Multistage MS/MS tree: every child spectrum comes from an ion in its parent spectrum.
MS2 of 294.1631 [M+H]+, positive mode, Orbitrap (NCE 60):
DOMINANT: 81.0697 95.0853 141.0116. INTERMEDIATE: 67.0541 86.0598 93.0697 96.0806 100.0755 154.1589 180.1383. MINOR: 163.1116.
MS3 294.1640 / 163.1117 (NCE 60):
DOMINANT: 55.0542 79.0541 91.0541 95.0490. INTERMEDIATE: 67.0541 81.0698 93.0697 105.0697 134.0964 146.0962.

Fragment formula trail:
C15H24N3OS+, minus C4H9N3S gives C11H15O+
Elemental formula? C15H23N3OS
Deduced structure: Cc1csc(NC(=O)N2CCCC3(CCCCC3)C2)n1
